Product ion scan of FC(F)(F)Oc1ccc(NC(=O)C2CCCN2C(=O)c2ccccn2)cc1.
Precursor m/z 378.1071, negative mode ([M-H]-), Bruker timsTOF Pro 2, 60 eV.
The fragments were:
"78.034","6" <C5H4N-> / "84.991","100" <CF3O-> / "106.030","7" <C6H4NO-> / "110.041","11" / "119.061","11" <C7H7N2-> / "134.024","31" <C7H4NO2-> / "145.042","6" / "176.033","32" <C7H5F3NO->
CCS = 184.2
